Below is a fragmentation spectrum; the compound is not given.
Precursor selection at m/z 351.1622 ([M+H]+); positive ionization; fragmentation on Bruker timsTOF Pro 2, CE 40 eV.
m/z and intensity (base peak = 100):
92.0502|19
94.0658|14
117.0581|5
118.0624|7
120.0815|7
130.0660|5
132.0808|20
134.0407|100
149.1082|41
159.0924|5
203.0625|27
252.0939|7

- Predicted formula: C20H19FN4O
- Best-matching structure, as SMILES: N#Cc1cc(CNC2CC(=O)N(C3CC3)C2c2cccnc2)ccc1F
